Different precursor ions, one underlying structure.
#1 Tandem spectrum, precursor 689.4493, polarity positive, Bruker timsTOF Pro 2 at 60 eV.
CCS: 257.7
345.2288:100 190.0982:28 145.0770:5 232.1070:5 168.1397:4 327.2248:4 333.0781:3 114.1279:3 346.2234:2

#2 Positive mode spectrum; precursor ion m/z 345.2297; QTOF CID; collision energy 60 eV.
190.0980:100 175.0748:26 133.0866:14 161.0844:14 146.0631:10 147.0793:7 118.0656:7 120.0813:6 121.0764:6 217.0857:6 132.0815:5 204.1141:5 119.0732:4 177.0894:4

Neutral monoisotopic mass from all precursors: 344.2210 from 689.4493 as [2M+H]+, 344.2224 from 345.2297 as [M+H]+.
Formula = C19H28N4O2
Fragments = from the [2M+H]+ precursor, 345.2288 C19H29N4O2+, 232.1070 C12H14N3O2+, 190.0982 C10H12N3O+, 168.1397 C10H18NO+, 114.1279 C7H16N+
Smiles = C1CCCN(C(=O)CCc2c(C)nc3c(c2C)c(=O)[nH]n3C)CC1C
